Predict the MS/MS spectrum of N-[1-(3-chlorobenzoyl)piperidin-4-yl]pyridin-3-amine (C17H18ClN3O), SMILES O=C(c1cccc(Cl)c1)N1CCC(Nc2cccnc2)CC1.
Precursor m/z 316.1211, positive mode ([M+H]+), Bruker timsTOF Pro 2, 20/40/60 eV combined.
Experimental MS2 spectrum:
75.0233 5
111.0000 55
138.9950 100
222.0687 16
316.1216 59
